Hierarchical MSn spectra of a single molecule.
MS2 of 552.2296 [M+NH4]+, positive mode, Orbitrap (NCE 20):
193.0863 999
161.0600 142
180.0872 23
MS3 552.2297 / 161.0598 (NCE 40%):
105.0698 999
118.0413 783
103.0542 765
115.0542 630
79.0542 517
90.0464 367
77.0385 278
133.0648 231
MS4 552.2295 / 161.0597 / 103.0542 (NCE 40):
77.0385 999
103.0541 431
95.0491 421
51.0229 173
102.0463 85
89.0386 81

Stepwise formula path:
C23H38NO14+, minus C13H29NO12 gives C10H9O2+, minus C2H2O2 gives C8H7+
Q: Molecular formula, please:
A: C23H34O14
Q: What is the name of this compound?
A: Isosyringinoside
Q: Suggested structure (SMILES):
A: COc1cc(C=CCOC2OC(CO)C(O)C(O)C2O)cc(OC)c1OC1OC(CO)C(O)C(O)C1O
